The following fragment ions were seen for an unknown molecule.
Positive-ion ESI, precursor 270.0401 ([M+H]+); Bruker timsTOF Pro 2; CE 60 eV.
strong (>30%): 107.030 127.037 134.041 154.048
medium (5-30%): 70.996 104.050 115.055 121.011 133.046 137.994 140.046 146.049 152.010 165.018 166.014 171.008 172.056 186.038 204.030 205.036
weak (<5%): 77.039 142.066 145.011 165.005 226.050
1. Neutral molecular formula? C12H9F2NO2S
2. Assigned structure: Cc1nc(-c2ccc(C(F)F)cc2)sc1C(=O)O
3. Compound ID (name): 2-[4-(difluoromethyl)phenyl]-4-methyl-1,3-thiazole-5-carboxylic acid
